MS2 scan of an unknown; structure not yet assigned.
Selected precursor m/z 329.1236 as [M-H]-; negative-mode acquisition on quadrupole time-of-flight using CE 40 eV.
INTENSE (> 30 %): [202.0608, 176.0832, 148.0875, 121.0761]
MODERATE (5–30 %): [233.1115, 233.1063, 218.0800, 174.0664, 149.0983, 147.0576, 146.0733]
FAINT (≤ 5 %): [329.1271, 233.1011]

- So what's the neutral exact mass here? 330.1304
- formula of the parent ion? C14H16F3N4O2-
- Major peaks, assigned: 233.1063 C11H13N4O2-, 176.0832 C9H10N3O-, 174.0664 C9H8N3O-, 148.0875 C8H10N3-
- Any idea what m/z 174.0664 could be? C9H8N3O-
- Which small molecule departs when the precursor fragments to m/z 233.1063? C3H3F3
- Assigned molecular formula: C14H17F3N4O2
- RDBE: 7
- Please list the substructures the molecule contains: amide; pyrazole; pyrimidine; trifluoromethyl
- Molecular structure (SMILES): N(C)(CCC(F)(F)F)C(=O)Cc1c(C)nc2cc(=O)[nH]n2c1C
